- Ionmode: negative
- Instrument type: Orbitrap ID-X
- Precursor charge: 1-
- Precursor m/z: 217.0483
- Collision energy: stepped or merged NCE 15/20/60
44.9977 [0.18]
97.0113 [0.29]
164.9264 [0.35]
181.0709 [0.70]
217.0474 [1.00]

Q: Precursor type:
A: [M+Cl]-
Q: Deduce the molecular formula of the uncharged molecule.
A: C6H14O6
Q: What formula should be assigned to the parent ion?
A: C6H14ClO6-
Q: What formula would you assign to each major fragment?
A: 181.0709 C6H13O6-
Q: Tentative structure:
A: C(O)(C(O)CO)C(O)C(O)CO
